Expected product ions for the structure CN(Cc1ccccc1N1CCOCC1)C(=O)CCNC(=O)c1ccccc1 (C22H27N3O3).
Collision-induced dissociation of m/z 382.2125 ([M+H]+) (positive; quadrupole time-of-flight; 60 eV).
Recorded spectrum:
- major: 91.055; 105.034; 118.066; 120.082; 131.074; 146.097; 148.113; 176.108
- moderate: 77.039; 117.058; 130.066; 132.081; 133.089; 134.096; 144.081
- minor: 158.097
